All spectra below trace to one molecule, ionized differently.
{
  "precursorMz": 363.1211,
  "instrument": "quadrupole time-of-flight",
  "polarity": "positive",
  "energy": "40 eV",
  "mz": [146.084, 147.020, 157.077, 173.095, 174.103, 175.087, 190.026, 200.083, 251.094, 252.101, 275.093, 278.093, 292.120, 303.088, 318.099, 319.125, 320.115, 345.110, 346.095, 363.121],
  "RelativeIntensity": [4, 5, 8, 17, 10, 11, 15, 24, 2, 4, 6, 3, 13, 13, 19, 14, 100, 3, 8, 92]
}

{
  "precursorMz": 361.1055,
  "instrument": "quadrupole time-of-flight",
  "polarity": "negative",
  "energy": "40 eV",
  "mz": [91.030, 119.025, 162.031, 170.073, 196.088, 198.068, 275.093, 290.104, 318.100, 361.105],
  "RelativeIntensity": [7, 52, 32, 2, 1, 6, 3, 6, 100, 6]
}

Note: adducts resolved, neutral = 362.1138 from 363.1211 as [M+H]+; 362.1128 from 361.1055 as [M-H]-.
1. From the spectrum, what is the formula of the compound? C18H14N6O3
2. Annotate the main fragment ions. from the [M-H]- precursor, 198.068 C11H8N3O-, 162.031 C7H4N3O2-
3. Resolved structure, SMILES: Cn1ccnc1-c1cccc(NC(=O)c2cnc3[nH]c(=O)[nH]c(=O)c3c2)c1
